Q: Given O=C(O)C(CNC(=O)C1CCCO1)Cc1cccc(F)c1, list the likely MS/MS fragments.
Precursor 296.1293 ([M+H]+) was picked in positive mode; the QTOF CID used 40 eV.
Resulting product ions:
135.0612:999 C9H8F+
115.0550:281
163.0564:267 C10H8FO+
133.0453:150 C9H6F+
109.0456:96 C7H6F+
71.0511:53 C4H7O+
